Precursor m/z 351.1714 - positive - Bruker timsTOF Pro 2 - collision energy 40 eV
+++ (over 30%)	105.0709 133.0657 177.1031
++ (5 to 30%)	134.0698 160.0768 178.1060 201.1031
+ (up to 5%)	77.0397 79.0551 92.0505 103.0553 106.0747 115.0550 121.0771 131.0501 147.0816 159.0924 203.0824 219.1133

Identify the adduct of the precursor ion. [M+H]+
Best-fit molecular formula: C21H22N2O3
Can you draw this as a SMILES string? O=C(CC1CCOc2ccccc21)Nc1cccc(N2CCCC2=O)c1
